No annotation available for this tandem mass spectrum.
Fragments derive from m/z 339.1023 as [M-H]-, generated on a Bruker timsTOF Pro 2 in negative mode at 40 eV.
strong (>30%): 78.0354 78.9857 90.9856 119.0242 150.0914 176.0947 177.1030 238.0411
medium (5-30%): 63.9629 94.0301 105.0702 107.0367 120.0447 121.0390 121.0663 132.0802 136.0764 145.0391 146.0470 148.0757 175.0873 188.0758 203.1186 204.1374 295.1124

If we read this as [M-H]-, the neutral should be 339.1023 + 1.0073 = 340.1096 Da.
My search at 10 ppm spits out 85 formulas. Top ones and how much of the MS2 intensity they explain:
C15H20N2O5S +0.8 ppm, 100%
C14H18FN4O3P -1.4 ppm, 90%
C10H15F3N6O4 -3.3 ppm, 83%
C9H21N6O4PS +3.9 ppm, 99%
Fragment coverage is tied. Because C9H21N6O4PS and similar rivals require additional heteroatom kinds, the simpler C15H20N2O5S is chosen (+0.8 ppm; RDBE 7).
Interpreting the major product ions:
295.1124 C14H19N2O3S-, loss of carbon dioxide (CO2)
238.0411 C10H10N2O3S-, loss of C5H9O2
177.1030 C10H13N2O-, loss of C5H6O4S
119.0242 C6H3N2O-, loss of C9H16O4S
90.9856 C2H3O2S-, loss of C13H16N2O3
78.9857 CH3O2S-, loss of C14H16N2O3
78.0354 C5H4N-, loss of C10H15NO5S
For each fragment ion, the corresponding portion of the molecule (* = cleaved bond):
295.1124 *c1ccc(C(=O)N(CCCC)C2CCS(=O)(=O)C2)cn1
238.0411 *c1ccc(C(=O)N(*)C2CCS(=O)(=O)C2)cn1
177.1030 *c1ccc(C(=O)N(*)CCCC)cn1
78.0354 *c1ccc(*)nc1
Hit: 5-[butyl(1,1-dioxo-1lambda6-thiolan-3-yl)carbamoyl]pyridine-2-carboxylic acid, C15H20N2O5S, CCCCN(C(=O)c1ccc(C(=O)O)nc1)C1CCS(=O)(=O)C1
